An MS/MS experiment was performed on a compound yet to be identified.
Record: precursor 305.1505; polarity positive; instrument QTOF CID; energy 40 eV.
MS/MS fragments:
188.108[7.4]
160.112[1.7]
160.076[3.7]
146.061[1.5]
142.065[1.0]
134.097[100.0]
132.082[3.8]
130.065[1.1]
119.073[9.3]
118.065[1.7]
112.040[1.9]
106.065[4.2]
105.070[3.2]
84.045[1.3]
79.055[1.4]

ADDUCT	[M+H]+
PRECURSOR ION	C16H21N2O4+
FORMULA	C16H20N2O4
RDBE	8
SMILES	CCc1ccc(N2CC(C(=O)NCC(=O)OC)CC2=O)cc1
